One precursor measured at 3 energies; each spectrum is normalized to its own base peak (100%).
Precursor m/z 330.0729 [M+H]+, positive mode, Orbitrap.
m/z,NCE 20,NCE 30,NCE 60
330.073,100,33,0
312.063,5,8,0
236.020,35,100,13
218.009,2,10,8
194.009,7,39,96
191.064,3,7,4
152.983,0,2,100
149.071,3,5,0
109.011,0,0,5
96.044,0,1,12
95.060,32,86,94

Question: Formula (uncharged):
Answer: C16H15N3OS2
Question: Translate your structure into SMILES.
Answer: Cc1nc(-c2cccs2)c(CCC(=O)Nc2ccccn2)s1
